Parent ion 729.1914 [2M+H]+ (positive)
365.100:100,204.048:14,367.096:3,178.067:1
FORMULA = C17H20N2O3S2
SMILES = Cc1cc(C)c2c(C)c(C(=O)N3CCSCC3CC(=O)O)sc2n1
INSTRUMENT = Bruker timsTOF Pro 2
COLLISION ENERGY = 60 eV
CCS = 249.5
